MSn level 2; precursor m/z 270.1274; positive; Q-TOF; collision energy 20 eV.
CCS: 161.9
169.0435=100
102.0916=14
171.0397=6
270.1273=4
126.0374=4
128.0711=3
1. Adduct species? [M+H]+
2. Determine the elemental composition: C12H19N3O2S
3. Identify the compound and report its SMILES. Cc1nc(CCNC(=O)N2CCOCC2C)cs1
